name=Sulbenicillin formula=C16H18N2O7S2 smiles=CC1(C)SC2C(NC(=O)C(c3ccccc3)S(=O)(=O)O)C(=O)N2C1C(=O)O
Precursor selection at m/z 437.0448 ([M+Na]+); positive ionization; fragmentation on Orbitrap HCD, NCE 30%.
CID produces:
[211.051,100] <C7H12N2NaO2S+>
[182.025,22] <C6H9NNaO2S+>
[214.048,13]
[196.037,10] <C10H7NNaO2+>
[198.053,7] <C10H9NNaO2+>
[167.061,6] <C6H12N2NaS+>
[157.026,5]
[160.043,5] <C6H10NO2S+>
[239.046,5] <C8H12N2NaO3S+>
[104.962,4] <H2NaO3S+>
